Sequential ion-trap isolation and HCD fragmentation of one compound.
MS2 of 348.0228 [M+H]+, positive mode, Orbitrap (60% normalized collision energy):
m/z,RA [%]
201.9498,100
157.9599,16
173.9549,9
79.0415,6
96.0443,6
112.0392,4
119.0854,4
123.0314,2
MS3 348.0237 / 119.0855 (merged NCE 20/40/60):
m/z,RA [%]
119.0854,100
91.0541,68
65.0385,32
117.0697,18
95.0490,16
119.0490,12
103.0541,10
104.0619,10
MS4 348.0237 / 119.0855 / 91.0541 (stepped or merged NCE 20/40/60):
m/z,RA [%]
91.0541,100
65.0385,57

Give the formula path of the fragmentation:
C16H15BrNO3+, minus C7H4BrNO3 gives C9H11+, minus C2H4 gives C7H7+
{"formula": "C16H14BrNO3", "smiles": "Cc1ccc(C(=O)C(C)OC(=O)c2ccc(Br)cn2)cc1"}
